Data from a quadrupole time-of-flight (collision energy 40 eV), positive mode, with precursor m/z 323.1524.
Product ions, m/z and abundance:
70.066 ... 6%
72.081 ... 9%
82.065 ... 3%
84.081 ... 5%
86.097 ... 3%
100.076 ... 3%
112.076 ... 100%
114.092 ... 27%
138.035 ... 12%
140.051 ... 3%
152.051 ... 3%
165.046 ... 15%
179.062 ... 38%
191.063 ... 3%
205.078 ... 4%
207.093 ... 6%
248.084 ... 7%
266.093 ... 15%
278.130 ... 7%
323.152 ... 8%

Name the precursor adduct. [M+H]+. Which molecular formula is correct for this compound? C15H19FN4O3. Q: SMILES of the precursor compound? CN1CCOC(CN(CC(N)=O)c2nc3cc(F)ccc3o2)C1.
